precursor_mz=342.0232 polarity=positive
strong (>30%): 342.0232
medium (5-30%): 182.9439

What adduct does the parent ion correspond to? [M+H]+
Elemental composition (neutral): C16H12BrN3O
Assign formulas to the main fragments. 182.9439 C7H4BrO+
Rings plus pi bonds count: 12
Elucidated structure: O=C(Nc1ccc(-c2ccn[nH]2)cc1)c1ccc(Br)cc1
Assigned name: 4-bromo-N-[4-(1H-pyrazol-3-yl)phenyl]benzamide
Instrument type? Orbitrap ID-X
Energy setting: 20% (normalized)
